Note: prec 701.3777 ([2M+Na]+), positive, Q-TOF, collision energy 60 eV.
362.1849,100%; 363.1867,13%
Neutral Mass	339.1947
Formula	C20H25N3O2
Precursor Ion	C40H50N6NaO4+
Rdbe	10
